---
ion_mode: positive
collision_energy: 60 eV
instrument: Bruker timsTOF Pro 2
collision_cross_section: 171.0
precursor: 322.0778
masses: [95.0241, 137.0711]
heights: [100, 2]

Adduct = [M+H]+
Precursor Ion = C15H17ClN3OS+
Fragments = 95.0241 C4H3N2O+
Formula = C15H16ClN3OS
Groups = amide; thioether; benzene ring; pyrazole; aryl chloride
Smiles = CC(C)n1ccc(C(=O)N2CCSc3ccc(Cl)cc32)n1
Name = 6-chloro-4-[1-(propan-2-yl)-1H-pyrazole-3-carbonyl]-3,4-dihydro-2H-1,4-benzothiazine
